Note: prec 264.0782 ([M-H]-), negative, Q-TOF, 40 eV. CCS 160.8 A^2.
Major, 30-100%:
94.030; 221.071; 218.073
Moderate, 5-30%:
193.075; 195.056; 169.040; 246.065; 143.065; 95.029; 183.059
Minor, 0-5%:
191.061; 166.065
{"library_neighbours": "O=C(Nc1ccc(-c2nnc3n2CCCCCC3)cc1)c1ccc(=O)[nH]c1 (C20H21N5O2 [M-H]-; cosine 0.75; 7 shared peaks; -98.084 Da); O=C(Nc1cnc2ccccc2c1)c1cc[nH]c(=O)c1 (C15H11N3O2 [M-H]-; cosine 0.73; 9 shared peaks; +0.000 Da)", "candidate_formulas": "C15H11N3O2 (+1.3 ppm), C13H16NO3P (-4.9 ppm), C10H17FNO4P (-9.2 ppm), C9H16ClN3O4 (+9.6 ppm); 23 CHNOPSFCl formulas within 10 ppm", "formula": "C15H11N3O2", "precursor_ion": "C15H10N3O2-", "neutral_losses": "H2O (water) to 246.065", "smiles": "O=C(Nc1cnc2ccccc2c1)c1ccc(O)nc1"}
